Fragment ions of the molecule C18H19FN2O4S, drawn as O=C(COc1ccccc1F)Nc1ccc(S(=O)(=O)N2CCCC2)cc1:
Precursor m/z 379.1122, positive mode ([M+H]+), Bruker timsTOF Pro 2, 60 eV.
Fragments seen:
77.040	21
78.048	9
95.030	12	C6H4F+
97.046	18	C6H6F+
104.050	100
105.058	71
125.041	22	C7H6FO+
133.053	79
Collision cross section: 193.4
